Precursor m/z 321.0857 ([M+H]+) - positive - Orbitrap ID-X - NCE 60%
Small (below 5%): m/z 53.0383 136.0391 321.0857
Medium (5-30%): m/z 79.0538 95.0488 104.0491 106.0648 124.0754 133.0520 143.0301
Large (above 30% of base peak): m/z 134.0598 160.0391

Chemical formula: C16H11F3N2O2
Canonical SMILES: c1cc(C(F)(F)F)ccc1NC(=O)c1cc2nc(C)ccc2o1
